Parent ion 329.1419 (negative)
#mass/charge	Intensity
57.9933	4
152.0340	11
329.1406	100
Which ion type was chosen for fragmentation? [M-H]-
What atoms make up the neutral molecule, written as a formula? C17H19FN4O2
Label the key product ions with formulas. 152.0340 C5H4N4O2-; 57.9933 CNO2-
Which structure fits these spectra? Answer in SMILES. O=C(NO)c1cnc(NC2(c3cccc(F)c3)CCCCC2)nc1
Instrument: Orbitrap ID-X
Energy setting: 20% (normalized)
